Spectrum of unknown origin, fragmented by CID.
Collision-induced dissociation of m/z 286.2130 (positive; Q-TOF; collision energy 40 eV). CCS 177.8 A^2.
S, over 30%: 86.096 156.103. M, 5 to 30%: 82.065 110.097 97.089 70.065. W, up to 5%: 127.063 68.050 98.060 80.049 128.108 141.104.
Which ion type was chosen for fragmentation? [M+H]+. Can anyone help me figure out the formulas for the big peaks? 156.103 C8H14NO2+, 127.063 C6H9NO2+, 110.097 C7H12N+, 97.089 C6H11N+, 86.096 C5H12N+, 82.065 C5H8N+, 70.065 C4H8N+. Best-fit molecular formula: C14H27N3O3. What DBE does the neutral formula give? 3. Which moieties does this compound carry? carboxylic acid; amide; tertiary amine. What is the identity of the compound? 2-[ethyl(3-{2-[methyl(propan-2-yl)amino]acetamido}cyclobutyl)amino]acetic acid. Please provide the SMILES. CCN(CC(=O)O)C1CC(NC(=O)CN(C)C(C)C)C1.
